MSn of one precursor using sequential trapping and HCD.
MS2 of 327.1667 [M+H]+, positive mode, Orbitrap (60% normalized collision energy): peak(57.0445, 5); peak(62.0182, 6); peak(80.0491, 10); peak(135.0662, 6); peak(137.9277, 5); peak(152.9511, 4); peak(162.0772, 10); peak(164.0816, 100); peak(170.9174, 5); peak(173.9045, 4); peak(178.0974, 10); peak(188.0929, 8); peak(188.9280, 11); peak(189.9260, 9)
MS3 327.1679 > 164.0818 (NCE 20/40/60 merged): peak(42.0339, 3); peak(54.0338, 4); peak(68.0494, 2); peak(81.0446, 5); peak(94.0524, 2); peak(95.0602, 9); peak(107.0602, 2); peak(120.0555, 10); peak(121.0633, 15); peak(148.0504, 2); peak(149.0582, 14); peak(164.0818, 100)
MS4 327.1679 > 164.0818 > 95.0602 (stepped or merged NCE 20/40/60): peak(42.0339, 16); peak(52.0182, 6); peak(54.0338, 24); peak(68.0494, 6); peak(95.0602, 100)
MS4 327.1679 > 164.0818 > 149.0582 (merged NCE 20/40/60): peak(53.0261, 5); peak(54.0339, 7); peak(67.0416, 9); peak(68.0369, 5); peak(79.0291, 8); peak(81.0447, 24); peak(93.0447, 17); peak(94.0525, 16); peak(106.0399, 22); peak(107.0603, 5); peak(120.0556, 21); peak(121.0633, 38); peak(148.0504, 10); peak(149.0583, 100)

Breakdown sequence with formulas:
C15H19N8O+ -(C7H9N5)-> C8H10N3O+ -(CH3)-> C7H7N3O+
What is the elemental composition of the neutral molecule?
C15H18N8O
Annotation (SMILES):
c1cnc(N(C)C2CN(c3ccc4nnc(C)n4n3)C2)c(=O)n1C
